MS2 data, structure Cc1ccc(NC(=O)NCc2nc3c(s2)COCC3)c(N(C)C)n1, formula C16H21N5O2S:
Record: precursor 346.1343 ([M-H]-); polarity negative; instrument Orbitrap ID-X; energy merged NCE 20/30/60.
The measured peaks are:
mass/charge & RelativeIntensity \\
41.9982 & 22 \\
64.0187 & 46 \\
110.0065 & 158 \\
135.0796 & 176 \\
136.0094 & 68 \\
139.0325 & 28 \\
150.1029 & 999 \\
165.0120 & 965 \\
195.0225 & 217 \\
273.1175 & 59 \\
316.1222 & 37 \\
346.1321 & 53 \\
